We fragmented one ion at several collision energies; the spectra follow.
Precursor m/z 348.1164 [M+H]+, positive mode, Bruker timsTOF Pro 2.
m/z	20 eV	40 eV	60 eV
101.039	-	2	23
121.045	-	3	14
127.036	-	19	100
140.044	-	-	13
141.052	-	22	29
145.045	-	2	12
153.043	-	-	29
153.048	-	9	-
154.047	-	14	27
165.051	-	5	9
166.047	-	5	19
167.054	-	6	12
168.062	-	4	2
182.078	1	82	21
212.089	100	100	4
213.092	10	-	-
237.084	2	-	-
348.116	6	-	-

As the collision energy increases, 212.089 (C11H12F2NO+) gives way to 127.036 (C7H5F2+) as the dominant ion.
fragments: 212.089 C11H12F2NO+, 182.078 C10H10F2N+, 166.047 C9H6F2N+, 154.047 C8H6F2N+, 145.045 C10H6F+, 141.052 C8H7F2+, 140.044 C5H6N3O2+, 127.036 C7H5F2+
formula: C17H15F2N3O3
smiles: Fc1ccc(C2CN(Cc3nnc(-c4ccco4)o3)CCO2)cc1F
